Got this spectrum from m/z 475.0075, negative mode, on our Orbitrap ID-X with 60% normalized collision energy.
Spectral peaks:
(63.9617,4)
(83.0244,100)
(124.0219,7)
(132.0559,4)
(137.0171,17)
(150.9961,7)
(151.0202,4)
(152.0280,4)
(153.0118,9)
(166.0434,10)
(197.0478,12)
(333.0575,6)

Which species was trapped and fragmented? [M+Cl]-
Neutral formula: C17H17ClN4O4S2
SMILES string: n1c(-c2cc(S(=O)(=O)NCC(=O)NCc3ccccc3Cl)c(C)s2)noc1C
Annotated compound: N-[(2-CHLOROPHENYL)METHYL]-2-[2-METHYL-5-(5-METHYL-1,2,4-OXADIAZOL-3-YL)THIOPHENE-3-SULFONAMIDO]ACETAMIDE
